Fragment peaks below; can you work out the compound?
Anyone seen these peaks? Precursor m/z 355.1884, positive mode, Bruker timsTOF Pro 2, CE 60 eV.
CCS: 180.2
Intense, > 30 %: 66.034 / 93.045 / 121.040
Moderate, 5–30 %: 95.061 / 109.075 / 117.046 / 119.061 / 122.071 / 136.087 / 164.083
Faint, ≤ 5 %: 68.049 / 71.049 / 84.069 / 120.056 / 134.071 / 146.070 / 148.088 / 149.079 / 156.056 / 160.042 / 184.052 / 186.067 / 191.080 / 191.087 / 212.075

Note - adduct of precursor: [M+H]+
Neutral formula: C18H22N6O2
Output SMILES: C1CN(C(=O)c2ccnc(NC(=O)C(C)C)c2)CCN1c1cnccn1
Name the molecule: 2-methyl-N-{4-[4-(pyrazin-2-yl)piperazine-1-carbonyl]pyridin-2-yl}propanamide
